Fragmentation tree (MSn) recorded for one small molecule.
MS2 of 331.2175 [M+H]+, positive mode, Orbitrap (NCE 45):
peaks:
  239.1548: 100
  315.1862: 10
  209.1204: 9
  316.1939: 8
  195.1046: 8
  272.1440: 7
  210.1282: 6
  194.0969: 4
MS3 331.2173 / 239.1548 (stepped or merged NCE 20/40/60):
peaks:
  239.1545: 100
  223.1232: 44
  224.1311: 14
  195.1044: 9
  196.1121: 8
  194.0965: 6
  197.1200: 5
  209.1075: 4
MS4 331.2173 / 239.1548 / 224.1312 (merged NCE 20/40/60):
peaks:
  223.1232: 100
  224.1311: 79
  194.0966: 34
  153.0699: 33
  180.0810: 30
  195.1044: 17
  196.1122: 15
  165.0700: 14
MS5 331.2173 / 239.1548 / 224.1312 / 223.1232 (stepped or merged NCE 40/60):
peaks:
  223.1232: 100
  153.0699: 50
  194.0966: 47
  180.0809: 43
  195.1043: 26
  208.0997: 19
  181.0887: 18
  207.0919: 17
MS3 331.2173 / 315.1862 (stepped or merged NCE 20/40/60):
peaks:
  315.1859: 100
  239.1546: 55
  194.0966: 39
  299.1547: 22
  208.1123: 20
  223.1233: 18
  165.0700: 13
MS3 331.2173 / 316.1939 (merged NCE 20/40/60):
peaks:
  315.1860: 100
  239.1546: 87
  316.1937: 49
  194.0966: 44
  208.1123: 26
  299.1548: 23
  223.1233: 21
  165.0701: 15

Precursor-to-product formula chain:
C23H27N2+, minus C7H8 gives C16H19N2+, minus CH3 gives C15H16N2+, minus H gives C15H15N2+
C23H27N2+, minus CH4 gives C22H23N2+
C23H27N2+, minus CH3 gives C22H24N2+
Q: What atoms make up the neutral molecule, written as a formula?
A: C23H26N2
Q: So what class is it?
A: Benzenoids / Triphenyl compounds
Q: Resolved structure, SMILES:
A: CN(C)c1ccc(C(c2ccccc2)c2ccc(N(C)C)cc2)cc1
Q: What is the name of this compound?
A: Leucomalachite green
